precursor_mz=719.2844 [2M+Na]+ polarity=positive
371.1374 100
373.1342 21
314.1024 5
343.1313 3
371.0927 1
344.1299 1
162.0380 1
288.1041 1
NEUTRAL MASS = 348.1465
FORMULA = C16H21ClN6O
GROUPS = urea, benzene ring, piperidine, aryl chloride
SMILES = Cn1nnc(CNC(=O)N2CCC(C)(c3ccc(Cl)cc3)CC2)n1
INSTRUMENT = Bruker timsTOF Pro 2
COLLISION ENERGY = 20/40/60 eV combined
CCS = 258.3
